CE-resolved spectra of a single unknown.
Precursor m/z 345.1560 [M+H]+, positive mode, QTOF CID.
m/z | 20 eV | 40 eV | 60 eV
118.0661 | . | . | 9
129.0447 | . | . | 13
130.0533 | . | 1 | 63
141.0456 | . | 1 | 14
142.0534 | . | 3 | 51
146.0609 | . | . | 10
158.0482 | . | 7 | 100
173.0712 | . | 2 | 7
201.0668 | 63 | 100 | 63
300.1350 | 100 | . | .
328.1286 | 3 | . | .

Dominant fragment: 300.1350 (C16H18N3O3+) at low energy, 158.0482 (C9H6N2O+) at high energy.
Fragments	300.1350 C16H18N3O3+; 201.0668 C11H9N2O2+; 158.0482 C9H6N2O+; 142.0534 C9H6N2+; 141.0456 C9H5N2+; 130.0533 C8H6N2+; 129.0447 C8H5N2+
Formula	C17H20N4O4
Smiles	COc1ccc(-n2ccc(C(=O)N3CC(OC)CC3C(N)=O)n2)cc1
